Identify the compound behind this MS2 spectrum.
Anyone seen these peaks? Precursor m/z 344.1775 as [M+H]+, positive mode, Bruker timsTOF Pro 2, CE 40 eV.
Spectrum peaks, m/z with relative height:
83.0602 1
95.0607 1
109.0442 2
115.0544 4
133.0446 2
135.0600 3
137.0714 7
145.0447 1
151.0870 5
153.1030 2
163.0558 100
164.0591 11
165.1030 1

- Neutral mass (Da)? 343.1696
- Precursor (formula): C19H23FN3O2+
- Annotate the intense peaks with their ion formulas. 163.0558 C10H8FO+; 151.0870 C8H11N2O+; 137.0714 C7H9N2O+
- Determine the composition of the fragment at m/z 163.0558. C10H8FO+
- Interpret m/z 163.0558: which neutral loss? C9H15N3O
- Candidate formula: C19H22FN3O2
- Total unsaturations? 10
- Which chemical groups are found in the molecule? secondary amine, benzene ring, furan, pyrazole, aryl fluoride
- Putative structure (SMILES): Cc1c(CNCC2CCOC2c2ccnn2C)oc2ccc(F)cc12
